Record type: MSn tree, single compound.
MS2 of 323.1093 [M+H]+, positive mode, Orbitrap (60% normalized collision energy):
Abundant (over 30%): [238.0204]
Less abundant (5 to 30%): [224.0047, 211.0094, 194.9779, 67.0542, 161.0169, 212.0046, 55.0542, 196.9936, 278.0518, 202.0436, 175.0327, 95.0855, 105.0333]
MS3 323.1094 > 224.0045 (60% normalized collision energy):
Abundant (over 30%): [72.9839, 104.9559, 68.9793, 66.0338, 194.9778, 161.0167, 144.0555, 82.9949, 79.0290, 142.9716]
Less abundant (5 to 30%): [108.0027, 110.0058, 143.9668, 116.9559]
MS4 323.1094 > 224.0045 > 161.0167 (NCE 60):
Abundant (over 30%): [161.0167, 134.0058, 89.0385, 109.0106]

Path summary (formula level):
C15H20ClN4S+ -(C6H13N)-> C9H7ClN3S+ -(CH2ClN)-> C8H5N2S+
- Provide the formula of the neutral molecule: C15H19ClN4S
- Proposed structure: CC(N)C1CCCN(c2ccc(-c3ccc(Cl)s3)nn2)C1
